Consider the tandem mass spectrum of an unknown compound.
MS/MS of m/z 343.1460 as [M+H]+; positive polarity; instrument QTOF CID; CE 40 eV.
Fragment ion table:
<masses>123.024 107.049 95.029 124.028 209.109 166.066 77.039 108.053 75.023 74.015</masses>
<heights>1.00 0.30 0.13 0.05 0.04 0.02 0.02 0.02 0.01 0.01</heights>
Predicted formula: C19H19FN2O3
Notes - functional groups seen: amide, phenol, benzene ring, piperazine, aryl fluoride
In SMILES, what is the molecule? O=C(Cc1cccc(O)c1)N1CCN(C(=O)c2ccc(F)cc2)CC1
